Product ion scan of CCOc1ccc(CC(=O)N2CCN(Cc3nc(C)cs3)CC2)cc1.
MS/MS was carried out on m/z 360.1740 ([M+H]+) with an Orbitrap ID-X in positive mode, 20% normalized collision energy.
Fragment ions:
above 30% of base peak:
198.1058; 261.1597; 360.1737
5-30%:
182.0923
below 5%:
99.0914; 112.0214; 206.1175; 274.0901
